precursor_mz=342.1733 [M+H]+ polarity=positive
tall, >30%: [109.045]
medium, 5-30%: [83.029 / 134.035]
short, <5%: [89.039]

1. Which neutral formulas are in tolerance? C17H27NO4S (-0.2 ppm), C18H20FN5O (+2.4 ppm), C18H23N5S (-4.1 ppm), C21H19N5 (+5.8 ppm), C13H27NO9 (-7.5 ppm); 37 CHNOPSFCl formulas within 10 ppm
2. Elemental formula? C18H20FN5O
3. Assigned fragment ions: 134.035 C6H4N3O+; 109.045 C7H6F+
4. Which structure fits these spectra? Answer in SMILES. Cn1ncc(C(=O)N2CCCN(Cc3ccc(F)cc3)CC2)c1C#N
5. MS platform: Bruker timsTOF Pro 2
6. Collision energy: 60 eV
7. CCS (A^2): 178.2
